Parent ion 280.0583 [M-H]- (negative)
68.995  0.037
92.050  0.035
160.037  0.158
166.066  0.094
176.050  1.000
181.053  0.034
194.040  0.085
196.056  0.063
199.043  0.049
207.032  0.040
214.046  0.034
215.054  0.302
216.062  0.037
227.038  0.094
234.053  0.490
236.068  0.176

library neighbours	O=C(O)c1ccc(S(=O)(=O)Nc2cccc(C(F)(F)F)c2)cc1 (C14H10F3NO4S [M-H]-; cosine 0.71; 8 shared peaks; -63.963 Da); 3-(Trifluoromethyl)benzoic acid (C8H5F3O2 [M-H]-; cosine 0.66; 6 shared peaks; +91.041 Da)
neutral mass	281.0664
formula	C14H10F3NO2
neutral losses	CO2 (carbon dioxide) to 236.068, CH2O2 (formic acid (or H2O + CO)) to 234.053
class	Benzenoids > Benzene and substituted derivatives > Benzoic acids and derivatives
name	flufenamic acid
smiles	O=C(O)c1ccccc1Nc1cccc(C(F)(F)F)c1
instrument	Orbitrap ID-X
collision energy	60% (normalized)
